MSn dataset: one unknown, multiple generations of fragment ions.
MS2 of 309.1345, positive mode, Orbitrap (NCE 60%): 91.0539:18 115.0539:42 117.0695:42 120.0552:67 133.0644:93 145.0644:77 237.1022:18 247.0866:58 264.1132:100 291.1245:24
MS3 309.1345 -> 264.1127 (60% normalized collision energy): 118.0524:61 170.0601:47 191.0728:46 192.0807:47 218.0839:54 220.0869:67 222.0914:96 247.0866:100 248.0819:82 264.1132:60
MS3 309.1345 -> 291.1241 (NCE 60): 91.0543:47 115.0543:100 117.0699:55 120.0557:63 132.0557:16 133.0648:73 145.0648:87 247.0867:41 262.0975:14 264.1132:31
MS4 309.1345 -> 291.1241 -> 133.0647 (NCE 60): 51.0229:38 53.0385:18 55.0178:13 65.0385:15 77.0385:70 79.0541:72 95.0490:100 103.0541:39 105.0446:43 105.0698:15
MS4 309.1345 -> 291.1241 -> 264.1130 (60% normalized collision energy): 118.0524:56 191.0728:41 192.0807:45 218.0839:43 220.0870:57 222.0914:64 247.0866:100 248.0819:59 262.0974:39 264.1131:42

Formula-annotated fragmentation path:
C17H17N4O2+ -(CH3NO)-> C16H14N3O+
C17H17N4O2+ -(H2O)-> C17H15N4O+ -(C8H6N4)-> C9H9O+
C17H17N4O2+ -(H2O)-> C17H15N4O+ -(CHN)-> C16H14N3O+
Q: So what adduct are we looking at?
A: [M+H]+
Q: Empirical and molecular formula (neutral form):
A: C17H16N4O2
Q: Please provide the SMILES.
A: OC(CNc1ncnc2ncccc12)c1ccc2c(c1)CCO2
